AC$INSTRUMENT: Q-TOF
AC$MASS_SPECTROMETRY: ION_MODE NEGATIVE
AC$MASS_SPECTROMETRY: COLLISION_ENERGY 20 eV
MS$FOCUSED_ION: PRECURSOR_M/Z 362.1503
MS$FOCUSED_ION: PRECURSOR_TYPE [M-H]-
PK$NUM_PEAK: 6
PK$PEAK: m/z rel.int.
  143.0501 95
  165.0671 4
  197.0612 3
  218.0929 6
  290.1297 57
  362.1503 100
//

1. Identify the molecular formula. C21H21N3O3
2. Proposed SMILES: CC(Oc1cccc2ccccc12)C(=O)Nc1ccc(CNC(N)=O)cc1
